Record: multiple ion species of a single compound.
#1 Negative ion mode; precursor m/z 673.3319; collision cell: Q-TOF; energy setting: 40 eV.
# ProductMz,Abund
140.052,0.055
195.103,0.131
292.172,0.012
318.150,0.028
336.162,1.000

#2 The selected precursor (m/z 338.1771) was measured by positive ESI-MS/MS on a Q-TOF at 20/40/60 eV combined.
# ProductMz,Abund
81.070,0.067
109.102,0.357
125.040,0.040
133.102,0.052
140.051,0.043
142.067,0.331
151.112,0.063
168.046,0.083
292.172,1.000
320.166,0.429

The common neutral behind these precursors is 337.1696 from 673.3319 as [2M-H]-; 337.1698 from 338.1771 as [M+H]+.
1. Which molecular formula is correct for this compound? C18H24FNO4
2. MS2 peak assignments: from the [2M-H]- precursor, 336.162 C18H23FNO4-, 195.103 C11H15O3-, 140.052 C7H7FNO-
3. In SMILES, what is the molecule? COc1cc(F)cc(NC(=O)C(C)(CC(=O)O)C2CCCCC2)c1
